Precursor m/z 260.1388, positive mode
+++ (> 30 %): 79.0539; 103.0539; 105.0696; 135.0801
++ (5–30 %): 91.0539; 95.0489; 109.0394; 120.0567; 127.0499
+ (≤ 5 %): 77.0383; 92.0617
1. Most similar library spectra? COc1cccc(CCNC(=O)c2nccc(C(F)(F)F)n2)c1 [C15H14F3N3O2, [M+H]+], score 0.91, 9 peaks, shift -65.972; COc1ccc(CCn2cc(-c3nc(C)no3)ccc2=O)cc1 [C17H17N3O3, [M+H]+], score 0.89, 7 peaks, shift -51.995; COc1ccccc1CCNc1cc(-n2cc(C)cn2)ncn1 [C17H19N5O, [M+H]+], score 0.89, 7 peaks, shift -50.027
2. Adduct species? [M+H]+
3. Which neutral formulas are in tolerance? C9H18ClN7 (+1.2 ppm), C14H17N3O2 (-2.1 ppm), C9H17F4N3O (+2.9 ppm), C6H19ClFN7O (-3.2 ppm), C7H17N9S (-4.8 ppm); 7 CHNOPSFCl formulas within 5 ppm
4. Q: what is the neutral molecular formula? C14H17N3O2
5. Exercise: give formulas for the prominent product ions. 135.0801 C9H11O+; 109.0394 C5H5N2O+; 105.0696 C8H9+; 103.0539 C8H7+; 95.0489 C6H7O+; 91.0539 C7H7+; 79.0539 C6H7+; 77.0383 C6H5+
6. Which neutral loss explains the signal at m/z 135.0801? C5H7N3O
7. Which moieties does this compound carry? amide, methoxy, benzene ring, pyrazole
8. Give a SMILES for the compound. COc1ccc(C(C)NC(=O)c2ccn(C)n2)cc1
9. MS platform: Orbitrap ID-X
10. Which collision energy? 60% (normalized)
